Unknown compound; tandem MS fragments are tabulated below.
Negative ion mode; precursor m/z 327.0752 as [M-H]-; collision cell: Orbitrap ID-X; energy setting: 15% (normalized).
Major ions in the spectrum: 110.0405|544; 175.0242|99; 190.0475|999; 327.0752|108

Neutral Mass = 328.0835
Precursor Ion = C15H11F4N2O2-
Fragments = 110.0405 C6H5FN-
Formula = C15H12F4N2O2
Rdbe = 9
Groups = methoxy; urea; benzene ring; trifluoromethyl; aryl fluoride
Smiles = COc1ccc(C(F)(F)F)cc1NC(=O)Nc1ccccc1F
